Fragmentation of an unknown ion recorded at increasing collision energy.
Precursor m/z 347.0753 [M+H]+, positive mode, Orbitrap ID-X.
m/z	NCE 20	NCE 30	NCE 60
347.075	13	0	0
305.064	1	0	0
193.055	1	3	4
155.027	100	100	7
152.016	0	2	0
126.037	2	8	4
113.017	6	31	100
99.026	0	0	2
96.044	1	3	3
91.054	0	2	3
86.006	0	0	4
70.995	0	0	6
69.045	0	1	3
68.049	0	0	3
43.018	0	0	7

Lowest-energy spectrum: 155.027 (C6H7N2OS+) on top. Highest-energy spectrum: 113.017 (C4H5N2S+) on top.
Question: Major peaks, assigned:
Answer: 155.027 C6H7N2OS+; 113.017 C4H5N2S+
Question: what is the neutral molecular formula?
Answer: C14H14N6OS2
Question: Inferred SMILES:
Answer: c1cnccc1-c1nnc(SCc2csc(NC(C)=O)n2)n1C
